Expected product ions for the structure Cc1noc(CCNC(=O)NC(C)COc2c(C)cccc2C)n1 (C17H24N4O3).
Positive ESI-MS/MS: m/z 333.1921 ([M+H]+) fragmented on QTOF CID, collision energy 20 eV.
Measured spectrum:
99.056 35
101.071 14
111.055 3
128.082 100
154.062 8
163.112 6
180.139 48
206.118 2
211.120 13
333.192 11
Collision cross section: 179.2
